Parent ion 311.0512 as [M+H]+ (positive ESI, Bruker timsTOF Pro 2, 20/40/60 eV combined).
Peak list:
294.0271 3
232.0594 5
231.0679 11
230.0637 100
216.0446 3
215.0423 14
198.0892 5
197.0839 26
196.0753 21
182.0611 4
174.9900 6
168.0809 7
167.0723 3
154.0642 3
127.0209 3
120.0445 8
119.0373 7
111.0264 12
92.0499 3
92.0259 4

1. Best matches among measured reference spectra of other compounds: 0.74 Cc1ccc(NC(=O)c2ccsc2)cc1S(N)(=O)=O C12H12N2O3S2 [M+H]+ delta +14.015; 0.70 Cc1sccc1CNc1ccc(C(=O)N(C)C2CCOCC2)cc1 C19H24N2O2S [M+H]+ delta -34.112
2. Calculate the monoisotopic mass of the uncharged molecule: 310.0446
3. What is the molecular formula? C13H14N2O3S2
4. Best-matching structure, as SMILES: Cc1cc(S(=O)(=O)Nc2ccccc2C(N)=O)c(C)s1
